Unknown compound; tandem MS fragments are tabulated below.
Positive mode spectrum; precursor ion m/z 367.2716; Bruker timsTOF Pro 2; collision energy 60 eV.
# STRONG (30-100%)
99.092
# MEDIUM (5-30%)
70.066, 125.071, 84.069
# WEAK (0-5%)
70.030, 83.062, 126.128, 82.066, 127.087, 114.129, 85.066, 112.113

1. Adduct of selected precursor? [M+H]+
2. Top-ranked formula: C19H34N4O3
3. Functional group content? amide; tertiary amine; urea; piperidine; piperazine
4. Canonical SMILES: CC1CC(C)CN(C(=O)CN2CCN(C(=O)NC3CCCOC3)CC2)C1
5. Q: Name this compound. 4-[2-(3,5-dimethylpiperidin-1-yl)-2-oxoethyl]-N-[(3R)-oxan-3-yl]piperazine-1-carboxamide
